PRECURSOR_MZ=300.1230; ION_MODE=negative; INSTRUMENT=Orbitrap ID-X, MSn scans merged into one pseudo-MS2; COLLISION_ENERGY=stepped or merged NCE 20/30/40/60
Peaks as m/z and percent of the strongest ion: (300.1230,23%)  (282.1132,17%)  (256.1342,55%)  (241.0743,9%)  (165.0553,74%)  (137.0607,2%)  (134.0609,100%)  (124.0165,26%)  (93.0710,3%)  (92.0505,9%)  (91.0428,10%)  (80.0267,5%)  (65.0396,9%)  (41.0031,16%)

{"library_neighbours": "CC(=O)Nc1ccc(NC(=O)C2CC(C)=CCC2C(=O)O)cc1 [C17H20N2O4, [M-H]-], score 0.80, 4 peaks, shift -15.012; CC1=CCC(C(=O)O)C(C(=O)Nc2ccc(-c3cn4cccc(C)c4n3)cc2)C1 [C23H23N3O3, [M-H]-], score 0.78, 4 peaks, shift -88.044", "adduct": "[M-H]-", "candidate_formulas": "C12H20ClN5O2 (-0.9 ppm), C10H16FN7O3 (+1.4 ppm), C17H19NO4 (-3.8 ppm), C8H21FN5O4P (-4.1 ppm); 16 CHNOPSFCl formulas within 5 ppm", "formula": "C17H19NO4", "fragments": "282.1132 C17H16NO3-, 256.1342 C16H18NO2-, 241.0743 C14H11NO3-, 165.0553 C9H9O3-, 134.0609 C8H8NO-, 91.0428 C6H5N-, 65.0396 C5H5-, 41.0031 C2HO-", "smiles": "CC(=O)c1cccc(NC(=O)C2C3CCC(C3)C2C(=O)O)c1"}
